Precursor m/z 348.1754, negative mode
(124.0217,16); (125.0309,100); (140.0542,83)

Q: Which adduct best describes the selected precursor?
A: [M-H]-
Q: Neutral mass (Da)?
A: 349.1824
Q: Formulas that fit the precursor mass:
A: C18H27N3O2S (+0.8 ppm), C14H23N9S (+8.5 ppm), C14H28F4NO2P (+9.4 ppm); 38 CHNOPSFCl formulas within 10 ppm
Q: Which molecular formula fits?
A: C18H27N3O2S
Q: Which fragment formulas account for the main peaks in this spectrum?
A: 140.0542 C7H10NS-; 125.0309 C6H7NS-; 124.0217 C6H6NS-
Q: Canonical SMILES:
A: CC(C)(C)c1csc(CNC(=O)C2CCCN(C(=O)C3CC3)C2)n1
Q: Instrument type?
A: Bruker timsTOF Pro 2
Q: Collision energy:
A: 60 eV
Q: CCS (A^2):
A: 197.7
